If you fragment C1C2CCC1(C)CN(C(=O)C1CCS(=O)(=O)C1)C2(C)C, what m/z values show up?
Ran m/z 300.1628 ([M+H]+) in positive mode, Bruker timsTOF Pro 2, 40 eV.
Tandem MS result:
strong (>30%): 129.0009 [C5H5O2S+] 147.0116 [C5H7O3S+]
medium (5-30%): 81.0698 [C6H9+] 85.0106 95.0855 [C7H11+] 176.0385 [C6H10NO3S+]
weak (<5%): 79.0540 [C6H7+] 101.0057 [C4H5OS+] 119.0166 [C4H7O2S+] 130.9960 137.1327 [C10H17+] 149.0072
CCS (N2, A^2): 166.4
